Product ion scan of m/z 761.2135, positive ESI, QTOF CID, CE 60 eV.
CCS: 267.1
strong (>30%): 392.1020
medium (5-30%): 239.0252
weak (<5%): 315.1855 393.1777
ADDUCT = [2M+Na]+
FORMULA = C17H18F3N3OS
SMILES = O=C(Nc1ncc(Cc2ccccc2)s1)N1CCCC(C(F)(F)F)C1
